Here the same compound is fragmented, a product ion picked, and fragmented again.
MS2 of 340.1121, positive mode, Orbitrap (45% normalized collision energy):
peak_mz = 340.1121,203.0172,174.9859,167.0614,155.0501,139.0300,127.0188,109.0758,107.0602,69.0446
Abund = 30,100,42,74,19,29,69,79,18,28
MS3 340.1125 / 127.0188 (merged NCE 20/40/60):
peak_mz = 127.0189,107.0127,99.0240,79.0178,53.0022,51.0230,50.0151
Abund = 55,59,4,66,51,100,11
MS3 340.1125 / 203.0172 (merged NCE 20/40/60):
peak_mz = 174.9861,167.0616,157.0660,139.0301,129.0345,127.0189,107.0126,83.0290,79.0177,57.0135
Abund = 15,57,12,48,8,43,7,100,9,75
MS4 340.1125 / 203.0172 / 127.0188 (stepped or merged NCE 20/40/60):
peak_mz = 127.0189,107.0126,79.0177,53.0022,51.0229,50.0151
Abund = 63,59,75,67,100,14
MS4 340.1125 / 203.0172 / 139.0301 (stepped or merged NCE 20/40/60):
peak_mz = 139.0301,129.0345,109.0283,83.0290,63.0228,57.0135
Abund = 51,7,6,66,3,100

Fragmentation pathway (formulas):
C15H19FN3O3S+, minus C7H11N3 gives C8H8FO3S+
Adduct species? [M+H]+
What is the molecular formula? C15H18FN3O3S
SMILES: CCOc1ccc(S(=O)(=O)N2CC(Cn3ccnc3)C2)cc1F
